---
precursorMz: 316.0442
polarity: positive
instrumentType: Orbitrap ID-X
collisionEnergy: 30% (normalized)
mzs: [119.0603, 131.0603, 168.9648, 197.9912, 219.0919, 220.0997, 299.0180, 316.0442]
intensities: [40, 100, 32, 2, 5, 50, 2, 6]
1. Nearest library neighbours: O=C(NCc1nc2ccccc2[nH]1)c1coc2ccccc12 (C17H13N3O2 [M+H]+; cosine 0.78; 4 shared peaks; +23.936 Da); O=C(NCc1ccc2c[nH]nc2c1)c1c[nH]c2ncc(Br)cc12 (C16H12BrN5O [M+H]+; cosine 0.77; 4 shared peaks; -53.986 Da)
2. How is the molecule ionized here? [M+H]+
3. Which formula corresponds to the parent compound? C15H14BrN3
4. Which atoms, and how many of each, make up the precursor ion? C15H15BrN3+
5. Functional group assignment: secondary amine; benzene ring; imidazole; aryl bromide
6. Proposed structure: Brc1ccc(CNCc2nc3ccccc3[nH]2)cc1
